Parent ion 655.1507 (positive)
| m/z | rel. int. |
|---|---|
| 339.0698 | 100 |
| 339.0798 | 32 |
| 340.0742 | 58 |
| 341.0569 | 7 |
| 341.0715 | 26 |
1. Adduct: [2M+Na]+
2. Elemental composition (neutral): C15H13FN4OS
3. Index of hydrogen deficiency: 11
4. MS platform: Bruker timsTOF Pro 2
5. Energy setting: 40 eV
6. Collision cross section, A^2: 242.4
